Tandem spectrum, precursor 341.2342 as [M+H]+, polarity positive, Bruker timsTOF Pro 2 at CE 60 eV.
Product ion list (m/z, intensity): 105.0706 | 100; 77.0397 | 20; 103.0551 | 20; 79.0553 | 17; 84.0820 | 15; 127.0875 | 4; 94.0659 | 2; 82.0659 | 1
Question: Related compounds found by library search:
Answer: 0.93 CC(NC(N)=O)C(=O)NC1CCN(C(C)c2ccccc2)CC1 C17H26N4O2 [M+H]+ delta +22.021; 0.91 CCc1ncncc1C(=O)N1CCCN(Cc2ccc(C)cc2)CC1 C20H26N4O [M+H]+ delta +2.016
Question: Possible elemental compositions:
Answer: C20H28N4O (+1.8 ppm), C13H25FN10 (+6.3 ppm), C13H33N4O4P (+8.8 ppm); 21 CHNOPSFCl formulas within 10 ppm
Question: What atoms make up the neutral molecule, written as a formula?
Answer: C20H28N4O
Question: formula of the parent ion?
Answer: C20H29N4O+
Question: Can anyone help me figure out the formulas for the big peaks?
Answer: 105.0706 C8H9+, 103.0551 C8H7+, 84.0820 C5H10N+, 79.0553 C6H7+, 77.0397 C6H5+
Question: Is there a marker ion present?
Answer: 84.0820 = tetrahydropyridinium (piperidine type), 77.0397 = phenyl
Question: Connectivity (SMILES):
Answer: CC(c1ccccc1)N1CCC(NC(=O)NCCn2cccc2)CC1
